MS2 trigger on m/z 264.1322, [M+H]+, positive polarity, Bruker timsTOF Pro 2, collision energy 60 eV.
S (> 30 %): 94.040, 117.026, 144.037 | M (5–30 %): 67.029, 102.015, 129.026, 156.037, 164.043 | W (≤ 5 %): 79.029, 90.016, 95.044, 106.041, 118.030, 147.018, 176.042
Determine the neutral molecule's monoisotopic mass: 263.1245. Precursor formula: C11H17F3N3O+. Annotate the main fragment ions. 144.037 C5H4F2N3+, 129.026 C5H3F2N2+, 94.040 C4H4N3+. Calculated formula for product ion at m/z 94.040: C4H4N3+. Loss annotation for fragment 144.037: C6H13FO. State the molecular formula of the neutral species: C11H16F3N3O. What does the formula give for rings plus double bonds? 4. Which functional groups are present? alcohol; aniline nitrogen; pyrimidine; trifluoromethyl. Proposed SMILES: CC(C)CC(CO)Nc1nccc(C(F)(F)F)n1. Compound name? 4-methyl-2-{[4-(trifluoromethyl)pyrimidin-2-yl]amino}pentan-1-ol.
